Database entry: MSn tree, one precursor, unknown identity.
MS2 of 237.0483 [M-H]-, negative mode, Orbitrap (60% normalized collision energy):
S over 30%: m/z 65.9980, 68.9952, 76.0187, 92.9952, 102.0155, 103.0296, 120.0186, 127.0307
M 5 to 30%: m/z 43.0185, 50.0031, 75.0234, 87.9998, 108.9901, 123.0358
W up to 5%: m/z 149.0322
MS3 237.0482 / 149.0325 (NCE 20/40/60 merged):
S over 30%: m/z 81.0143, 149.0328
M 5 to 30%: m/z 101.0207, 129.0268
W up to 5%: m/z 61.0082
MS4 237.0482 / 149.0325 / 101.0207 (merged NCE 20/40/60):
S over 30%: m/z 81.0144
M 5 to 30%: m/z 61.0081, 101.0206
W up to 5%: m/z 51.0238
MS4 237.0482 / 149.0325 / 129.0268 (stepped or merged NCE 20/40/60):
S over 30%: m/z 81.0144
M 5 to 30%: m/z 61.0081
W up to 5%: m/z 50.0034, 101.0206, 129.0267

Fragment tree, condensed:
C8H8F3N2O3-, minus C3H4O3 gives C5H4F3N2-, minus FHN2 gives C5H3F2-
C8H8F3N2O3-, minus C3H4O3 gives C5H4F3N2-, minus FH gives C5H3F2N2-
{"formula": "C8H9F3N2O3", "smiles": "Cc1nn(CCO)c(C(F)(F)F)c1C(=O)O"}
